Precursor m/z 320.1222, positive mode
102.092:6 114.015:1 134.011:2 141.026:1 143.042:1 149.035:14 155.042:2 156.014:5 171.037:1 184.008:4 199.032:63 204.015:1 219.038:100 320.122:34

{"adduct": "[M+H]+", "candidate_formulas": "C13H16F3N3O3 (+1.7 ppm), C19H17N3S (+1.9 ppm), C17H19FNO2P (+3.7 ppm), C7H17F3N7O2P (+4.9 ppm), C10H17N5O7 (+6.7 ppm); 47 CHNOPSFCl formulas within 10 ppm", "formula": "C13H16F3N3O3", "fragments": "219.038 C8H6F3N2O2+, 184.008 C7H2F2N2O2+, 102.092 C5H12NO+", "smiles": "COc1cc(C(F)(F)F)ncc1NC(=O)N1CCOCC1C", "instrument": "Bruker timsTOF Pro 2", "collision_energy": "20/40/60 eV combined", "ccs": "172.6"}
